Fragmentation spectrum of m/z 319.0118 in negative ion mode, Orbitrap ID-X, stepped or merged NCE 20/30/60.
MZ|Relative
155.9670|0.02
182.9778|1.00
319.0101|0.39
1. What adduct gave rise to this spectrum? [M-H]-
2. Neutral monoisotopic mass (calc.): 320.0186
3. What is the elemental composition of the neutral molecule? C15H10ClFN2OS
4. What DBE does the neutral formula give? 11
5. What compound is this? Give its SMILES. O=C(Cc1ccc(F)cc1)Nc1nc2c(Cl)cccc2s1
